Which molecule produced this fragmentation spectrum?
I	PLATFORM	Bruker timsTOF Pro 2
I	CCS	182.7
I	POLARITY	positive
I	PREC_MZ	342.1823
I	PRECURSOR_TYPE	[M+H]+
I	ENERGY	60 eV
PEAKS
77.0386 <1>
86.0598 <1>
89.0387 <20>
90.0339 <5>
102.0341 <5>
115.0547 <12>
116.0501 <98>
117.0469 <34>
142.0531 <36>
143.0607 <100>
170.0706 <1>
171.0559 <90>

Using [M+H]+, the arithmetic 342.1823 - 1.0073 gives 341.1750 Da for M.
The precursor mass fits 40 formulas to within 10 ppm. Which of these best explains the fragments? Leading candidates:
C19H23N3O3 +3.2 ppm, 91%
C13H24N7O2P +6.2 ppm, 78%
C14H21F2N7O -7.4 ppm, 78%
C12H20FN9O2 +7.7 ppm, 78%
C16H25ClFN5 -9.5 ppm, 75%
Best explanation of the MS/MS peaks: C19H23N3O3 (+3.2 ppm, RDBE 10).
Here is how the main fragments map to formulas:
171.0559 C10H7N2O+, loss of C9H17NO2
143.0607 C9H7N2+, loss of C10H17NO3
142.0531 C9H6N2+, loss of C10H18NO3
116.0501 C8H6N+, loss of C11H18N2O3
102.0341 C7H4N+, loss of C12H20N2O3
90.0339 C6H4N+, loss of C13H20N2O3
89.0387 C7H5+, loss of C12H19N3O3
Putative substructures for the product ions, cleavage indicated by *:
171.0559 *C(=O)c1ccc(-n2cccn2)cc1
143.0607 *c1ccc(-n2cccn2)cc1
142.0531 *c1ccc(-n2cccn2)cc1
The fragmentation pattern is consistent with O=C(c1ccc(-n2cccn2)cc1)N1CCOCC1C1CCCC1O, formula C19H23N3O3.
